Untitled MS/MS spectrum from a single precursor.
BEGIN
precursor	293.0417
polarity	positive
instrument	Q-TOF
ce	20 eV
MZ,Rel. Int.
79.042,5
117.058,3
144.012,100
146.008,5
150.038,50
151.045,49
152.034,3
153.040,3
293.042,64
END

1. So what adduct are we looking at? [M+H]+
2. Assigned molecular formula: C13H12N2O2S2
3. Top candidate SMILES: O=S(=O)(c1cccnc1)N1CCSc2ccccc21
